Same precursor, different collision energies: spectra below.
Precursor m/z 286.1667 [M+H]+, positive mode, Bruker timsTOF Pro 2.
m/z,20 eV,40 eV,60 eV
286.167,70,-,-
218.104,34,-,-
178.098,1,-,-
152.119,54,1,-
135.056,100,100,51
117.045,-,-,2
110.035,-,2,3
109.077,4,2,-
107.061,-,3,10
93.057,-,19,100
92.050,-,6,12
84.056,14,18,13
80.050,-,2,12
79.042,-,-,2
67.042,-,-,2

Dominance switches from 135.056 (C7H7N2O+) to 93.057 (C6H7N+) across the collision energy range.
Q: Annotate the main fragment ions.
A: 218.104 C10H12N5O+; 152.119 C8H14N3+; 135.056 C7H7N2O+; 107.061 C6H7N2+; 93.057 C6H7N+; 92.050 C6H6N+; 84.056 C3H6N3+; 80.050 C5H6N+
Q: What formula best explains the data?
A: C15H19N5O
Q: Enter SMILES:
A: O=C(NCc1ccncc1)Nc1ccnn1C1CCCC1
